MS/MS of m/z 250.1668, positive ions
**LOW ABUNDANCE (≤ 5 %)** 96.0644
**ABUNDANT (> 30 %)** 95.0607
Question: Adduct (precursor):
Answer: [M+H]+
Question: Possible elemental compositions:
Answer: C12H19N5O (+2.3 ppm), C9H20FN5O2 (-2.3 ppm), C12H27NS2 (+4.1 ppm), C10H24N3O2P (-4.4 ppm), C11H23NO5 (+7.6 ppm); 6 CHNOPSFCl formulas within 10 ppm
Question: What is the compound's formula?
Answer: C12H19N5O
Question: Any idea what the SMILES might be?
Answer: C(c1nnc(NCc2cnn(C)c2)o1)C(C)(C)C
Question: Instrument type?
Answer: Bruker timsTOF Pro 2
Question: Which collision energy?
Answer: 40 eV
Question: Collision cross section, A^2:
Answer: 161.9
